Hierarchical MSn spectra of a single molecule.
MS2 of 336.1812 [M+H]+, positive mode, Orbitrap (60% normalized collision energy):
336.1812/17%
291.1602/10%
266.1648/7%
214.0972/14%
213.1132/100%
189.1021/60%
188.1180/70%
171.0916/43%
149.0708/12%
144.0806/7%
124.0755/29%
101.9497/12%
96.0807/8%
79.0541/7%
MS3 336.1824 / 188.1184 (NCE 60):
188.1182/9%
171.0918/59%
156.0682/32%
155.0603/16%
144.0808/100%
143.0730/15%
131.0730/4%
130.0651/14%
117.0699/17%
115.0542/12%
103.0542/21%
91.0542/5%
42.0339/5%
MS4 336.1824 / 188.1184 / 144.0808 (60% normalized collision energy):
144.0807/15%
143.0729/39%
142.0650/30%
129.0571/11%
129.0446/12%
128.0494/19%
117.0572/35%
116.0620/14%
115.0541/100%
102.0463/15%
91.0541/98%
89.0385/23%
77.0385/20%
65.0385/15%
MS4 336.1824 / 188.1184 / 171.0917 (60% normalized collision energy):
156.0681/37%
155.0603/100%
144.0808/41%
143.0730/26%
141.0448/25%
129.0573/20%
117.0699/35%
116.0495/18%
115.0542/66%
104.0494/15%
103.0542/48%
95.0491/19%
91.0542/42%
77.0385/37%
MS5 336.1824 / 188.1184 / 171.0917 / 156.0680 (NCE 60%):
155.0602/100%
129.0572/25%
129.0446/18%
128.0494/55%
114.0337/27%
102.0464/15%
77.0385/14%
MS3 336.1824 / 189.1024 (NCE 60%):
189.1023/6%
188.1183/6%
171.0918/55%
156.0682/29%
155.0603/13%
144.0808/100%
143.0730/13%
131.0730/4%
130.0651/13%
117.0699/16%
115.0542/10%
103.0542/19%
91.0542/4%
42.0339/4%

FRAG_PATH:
C19H22N5O+, minus C8H8N2O gives C11H14N3+, minus CH4N2 gives C10H10N+
C19H22N5O+, minus C8H8N2O gives C11H14N3+, minus H3N gives C11H11N2+, minus CH3 gives C10H8N2+
- Empirical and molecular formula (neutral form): C19H21N5O
- Molecular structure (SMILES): Cc1cc(C)c2nc(Nc3nc(=O)c4c([nH]3)CCCC4)nc(C)c2c1
